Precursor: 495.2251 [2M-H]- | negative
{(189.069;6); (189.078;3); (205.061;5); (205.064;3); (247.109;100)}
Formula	C13H16N2O3
Precursor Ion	C26H31N4O6-
Fragments	247.109 C13H15N2O3-, 205.061 C10H9N2O3-, 189.069 C10H9N2O2-
Groups	amide; pyridine; pyrrolidine
Smiles	C=CCOC1CCN(C(=O)c2cncc(O)c2)C1
Instrument	Bruker timsTOF Pro 2
Collision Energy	40 eV
Ccs	209.7
